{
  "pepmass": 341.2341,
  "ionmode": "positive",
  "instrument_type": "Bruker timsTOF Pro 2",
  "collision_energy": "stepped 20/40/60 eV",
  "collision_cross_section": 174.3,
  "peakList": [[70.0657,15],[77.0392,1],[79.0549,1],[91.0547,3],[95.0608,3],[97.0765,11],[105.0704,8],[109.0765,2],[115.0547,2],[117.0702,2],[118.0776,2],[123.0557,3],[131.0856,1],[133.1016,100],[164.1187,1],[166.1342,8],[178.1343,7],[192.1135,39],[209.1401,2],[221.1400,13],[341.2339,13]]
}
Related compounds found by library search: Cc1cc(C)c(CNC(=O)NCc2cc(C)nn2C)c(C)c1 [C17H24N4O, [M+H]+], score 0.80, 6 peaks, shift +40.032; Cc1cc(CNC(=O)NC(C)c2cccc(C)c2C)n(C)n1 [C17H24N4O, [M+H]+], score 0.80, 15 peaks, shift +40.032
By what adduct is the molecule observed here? [M+H]+
Monoisotopic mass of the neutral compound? 340.2263
Neutral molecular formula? C20H28N4O
List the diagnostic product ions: 91.0547 = benzyl/tropylium; 70.0657 = pyrrolinium (proline/pyrrolidine immonium)
Detected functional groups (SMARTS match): urea, benzene ring, pyrrolidine, pyrazole
Assigned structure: Cc1cc(C)c(CNC(=O)N2CCCC2Cc2ccnn2C)c(C)c1
